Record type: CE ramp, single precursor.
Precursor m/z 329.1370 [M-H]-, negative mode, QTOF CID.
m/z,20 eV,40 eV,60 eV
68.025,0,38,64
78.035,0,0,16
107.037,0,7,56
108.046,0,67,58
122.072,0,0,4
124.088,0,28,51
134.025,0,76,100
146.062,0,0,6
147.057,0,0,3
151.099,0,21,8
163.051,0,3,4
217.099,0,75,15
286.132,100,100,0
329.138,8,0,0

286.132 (C14H16N5O2-) rules the low-energy spectrum, and 134.025 (C7H4NO2-) rules the high-energy one.
Main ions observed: 286.132 C14H16N5O2-, 217.099 C12H13N2O2-, 151.099 C7H11N4-, 134.025 C7H4NO2-, 124.088 C6H10N3-, 108.046 C6H6NO-, 107.037 C4H3N4-, 78.035 C5H4N-. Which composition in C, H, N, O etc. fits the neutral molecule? C15H18N6O3. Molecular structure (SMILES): NC(=O)c1ncn(C2CCCN(C(=O)Cc3cncc(O)c3)C2)n1. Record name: 1-{1-[2-(5-hydroxypyridin-3-yl)acetyl]piperidin-3-yl}-1H-1,2,4-triazole-3-carboxamide.
